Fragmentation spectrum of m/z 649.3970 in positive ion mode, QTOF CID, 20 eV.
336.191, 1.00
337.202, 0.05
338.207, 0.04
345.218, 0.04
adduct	[2M+Na]+
formula	C20H27NO2
fragments	336.191 C20H27NNaO2+
